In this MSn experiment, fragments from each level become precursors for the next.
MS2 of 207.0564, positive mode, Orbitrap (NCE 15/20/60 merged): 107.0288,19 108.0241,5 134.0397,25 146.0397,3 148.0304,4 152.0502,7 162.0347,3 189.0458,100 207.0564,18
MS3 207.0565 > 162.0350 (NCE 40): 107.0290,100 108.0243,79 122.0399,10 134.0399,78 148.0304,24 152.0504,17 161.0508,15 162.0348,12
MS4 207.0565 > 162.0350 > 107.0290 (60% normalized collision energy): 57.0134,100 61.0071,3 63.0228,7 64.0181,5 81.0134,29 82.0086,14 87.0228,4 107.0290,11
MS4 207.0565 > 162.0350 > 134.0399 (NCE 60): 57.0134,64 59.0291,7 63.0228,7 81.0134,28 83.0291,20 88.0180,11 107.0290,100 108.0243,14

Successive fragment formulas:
C10H8FN2O2+ -(CH3NO)-> C9H5FNO+ -(C2HNO)-> C7H4F+
C10H8FN2O2+ -(CH3NO)-> C9H5FNO+ -(CO)-> C8H5FN+
Question: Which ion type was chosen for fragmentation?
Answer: [M+H]+
Question: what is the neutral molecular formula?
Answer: C10H7FN2O2
Question: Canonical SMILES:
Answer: O=C(O)c1cc(F)ccc1-n1cccn1
Question: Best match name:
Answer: 5-FLUORO-2-(1H-PYRAZOL-1-YL)BENZOIC ACID
